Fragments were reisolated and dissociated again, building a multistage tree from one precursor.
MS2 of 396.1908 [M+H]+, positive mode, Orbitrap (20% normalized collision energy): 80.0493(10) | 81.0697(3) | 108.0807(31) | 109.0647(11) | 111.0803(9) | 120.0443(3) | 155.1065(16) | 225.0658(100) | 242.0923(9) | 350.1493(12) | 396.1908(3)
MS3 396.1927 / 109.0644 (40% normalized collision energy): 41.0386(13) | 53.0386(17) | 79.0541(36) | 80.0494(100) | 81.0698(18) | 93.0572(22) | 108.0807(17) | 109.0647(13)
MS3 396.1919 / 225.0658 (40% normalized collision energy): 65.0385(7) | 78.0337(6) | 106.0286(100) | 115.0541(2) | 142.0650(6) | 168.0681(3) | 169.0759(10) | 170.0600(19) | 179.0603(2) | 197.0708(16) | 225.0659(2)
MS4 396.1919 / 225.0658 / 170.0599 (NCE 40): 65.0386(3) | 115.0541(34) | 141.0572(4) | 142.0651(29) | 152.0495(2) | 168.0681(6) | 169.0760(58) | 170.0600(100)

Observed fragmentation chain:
C22H26N3O4+, minus C15H17N3O3 gives C7H9O+
C22H26N3O4+, minus C9H17NO2 gives C13H9N2O2+, minus C2HNO gives C11H8NO+
Formula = C22H25N3O4
Smiles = CCOC1CC(NC(=O)c2cccc(NC(=O)c3cccnc3)c2)C12CCCO2
